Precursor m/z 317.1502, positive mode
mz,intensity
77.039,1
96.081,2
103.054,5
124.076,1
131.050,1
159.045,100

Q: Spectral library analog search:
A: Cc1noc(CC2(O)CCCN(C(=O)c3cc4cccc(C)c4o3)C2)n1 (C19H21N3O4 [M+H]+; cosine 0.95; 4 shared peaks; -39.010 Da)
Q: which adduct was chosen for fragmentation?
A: [M+H]+
Q: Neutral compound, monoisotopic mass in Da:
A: 316.1423
Q: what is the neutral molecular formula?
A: C17H20N2O4
Q: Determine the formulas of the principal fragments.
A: 159.045 C10H7O2+, 103.054 C8H7+
Q: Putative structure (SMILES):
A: Cc1c(C(=O)N2CCCC(O)(CC(N)=O)C2)oc2ccccc12
Q: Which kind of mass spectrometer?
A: Bruker timsTOF Pro 2
Q: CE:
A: 40 eV
Q: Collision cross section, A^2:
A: 172.6
